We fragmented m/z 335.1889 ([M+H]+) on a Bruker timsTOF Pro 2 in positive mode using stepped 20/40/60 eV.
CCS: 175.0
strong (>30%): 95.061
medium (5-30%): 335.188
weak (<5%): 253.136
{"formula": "C17H23FN4O2", "groups": "amide, tertiary amine, pyrrolidine, furan, pyrazole", "smiles": "Cc1occc1C(=O)N(C)CC1CC(F)CN1Cc1cnn(C)c1"}
